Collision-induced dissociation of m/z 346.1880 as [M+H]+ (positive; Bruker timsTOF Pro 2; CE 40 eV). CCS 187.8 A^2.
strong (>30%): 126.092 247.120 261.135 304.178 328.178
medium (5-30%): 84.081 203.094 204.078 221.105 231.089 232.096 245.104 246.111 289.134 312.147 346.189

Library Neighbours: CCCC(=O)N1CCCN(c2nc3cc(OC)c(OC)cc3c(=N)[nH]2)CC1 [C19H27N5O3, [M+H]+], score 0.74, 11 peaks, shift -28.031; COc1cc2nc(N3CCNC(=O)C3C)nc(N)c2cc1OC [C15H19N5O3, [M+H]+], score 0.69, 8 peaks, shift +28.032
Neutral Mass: 345.1801
Candidate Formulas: C12H26F3N5OS (-0.8 ppm), C17H23N5O3 (+1.8 ppm), C17H23F4N3 (-6.0 ppm), C13H29ClFN3O4 (-6.8 ppm), C14H27N5O3S (-7.9 ppm); 37 CHNOPSFCl formulas within 10 ppm
Formula: C17H23N5O3
Groups: amide, methoxy, benzene ring, piperazine, pyrimidine
Smiles: COc1cc2nc(N3CCN(C(C)=O)CC3C)nc(N)c2cc1OC
Name: 1-[(3R)-4-(4-amino-6,7-dimethoxyquinazolin-2-yl)-3-methylpiperazin-1-yl]ethan-1-one
